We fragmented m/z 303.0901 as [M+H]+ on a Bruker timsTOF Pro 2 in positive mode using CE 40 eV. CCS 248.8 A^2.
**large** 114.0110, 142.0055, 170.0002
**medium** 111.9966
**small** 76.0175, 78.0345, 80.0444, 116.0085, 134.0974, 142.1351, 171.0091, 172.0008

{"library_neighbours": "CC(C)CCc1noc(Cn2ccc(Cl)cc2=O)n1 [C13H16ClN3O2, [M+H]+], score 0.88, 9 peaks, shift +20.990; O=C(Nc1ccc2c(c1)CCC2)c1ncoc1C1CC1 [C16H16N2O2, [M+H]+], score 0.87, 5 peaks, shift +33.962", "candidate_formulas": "C16H15ClN2O2 (+2.0 ppm), C14H20ClO3P (-3.4 ppm), C12H8F2N8 (-3.9 ppm); 55 CHNOPSFCl formulas within 10 ppm", "formula": "C16H15ClN2O2", "fragments": "170.0002 C7H5ClNO2+, 142.0055 C6H5ClNO+, 114.0110 C5H5ClN+", "groups": "amide; benzene ring; pyridine; aryl chloride", "smiles": "O=C(Cn1cc(Cl)ccc1=O)N1CCCc2ccccc21"}
